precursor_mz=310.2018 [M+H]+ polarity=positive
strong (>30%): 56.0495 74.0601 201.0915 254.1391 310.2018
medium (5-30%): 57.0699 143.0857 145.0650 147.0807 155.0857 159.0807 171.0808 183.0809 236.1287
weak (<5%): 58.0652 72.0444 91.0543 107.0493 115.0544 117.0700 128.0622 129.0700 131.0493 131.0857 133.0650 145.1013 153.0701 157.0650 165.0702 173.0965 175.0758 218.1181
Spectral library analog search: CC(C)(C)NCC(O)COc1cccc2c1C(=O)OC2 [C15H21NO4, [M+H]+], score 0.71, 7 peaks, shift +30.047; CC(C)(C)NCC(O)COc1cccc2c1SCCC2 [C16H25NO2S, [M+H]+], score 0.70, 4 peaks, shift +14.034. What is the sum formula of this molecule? C17H27NO4. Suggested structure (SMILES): CC(C)(C)NCC(O)COc1cccc2c1CC(O)C(O)C2. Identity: nadolol. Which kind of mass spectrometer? Orbitrap ID-X. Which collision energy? merged NCE 20/30/45/60.
